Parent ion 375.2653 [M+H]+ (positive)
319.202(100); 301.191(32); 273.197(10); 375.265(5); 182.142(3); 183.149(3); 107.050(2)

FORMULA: C22H34N2O3
FRAGMENTS: 319.202 C18H27N2O3+, 301.191 C18H25N2O2+, 273.197 C17H25N2O+
NEUTRAL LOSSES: C4H8 (butene) to 319.202
SMILES: CC(C)(C)OC(C(=O)N1CCN(CC2CCOCC2)CC1)c1ccccc1
INSTRUMENT: Bruker timsTOF Pro 2
COLLISION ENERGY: 20 eV
CCS: 197.0
